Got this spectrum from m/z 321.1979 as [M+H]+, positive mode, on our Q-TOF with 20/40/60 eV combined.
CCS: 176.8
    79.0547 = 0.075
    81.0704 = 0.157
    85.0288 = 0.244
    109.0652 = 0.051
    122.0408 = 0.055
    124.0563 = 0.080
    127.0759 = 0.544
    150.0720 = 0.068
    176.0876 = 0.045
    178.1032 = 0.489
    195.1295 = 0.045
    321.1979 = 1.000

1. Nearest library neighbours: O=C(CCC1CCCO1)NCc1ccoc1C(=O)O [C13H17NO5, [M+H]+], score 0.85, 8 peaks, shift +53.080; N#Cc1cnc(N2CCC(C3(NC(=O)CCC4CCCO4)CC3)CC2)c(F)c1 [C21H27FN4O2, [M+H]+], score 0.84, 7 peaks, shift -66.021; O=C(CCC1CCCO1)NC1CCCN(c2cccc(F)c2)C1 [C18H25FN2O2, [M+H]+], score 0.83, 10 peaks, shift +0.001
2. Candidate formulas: C18H25FN2O2 (+1.9 ppm), C13H26ClFN6 (+4.6 ppm), C13H25F5N2O (+6.0 ppm), C13H28N4O3S (+7.5 ppm), C15H29FN2O2S (-8.6 ppm); 18 CHNOPSFCl formulas within 10 ppm
3. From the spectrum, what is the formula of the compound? C18H25FN2O2
4. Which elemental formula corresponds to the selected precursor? C18H26FN2O2+
5. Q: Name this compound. N-[1-(3-fluorophenyl)piperidin-4-yl]-3-(oxolan-2-yl)propanamide
6. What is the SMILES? O=C(CCC1CCCO1)NC1CCN(c2cccc(F)c2)CC1
